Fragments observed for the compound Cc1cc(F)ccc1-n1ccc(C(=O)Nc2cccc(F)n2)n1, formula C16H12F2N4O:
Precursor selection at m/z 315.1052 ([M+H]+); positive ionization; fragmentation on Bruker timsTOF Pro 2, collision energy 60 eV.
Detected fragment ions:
96.026 18 | 101.039 9 | 133.033 13 | 135.048 21 | 146.042 15 | 148.057 30 | 160.044 100 | 203.062 14 (C11H8FN2O+)
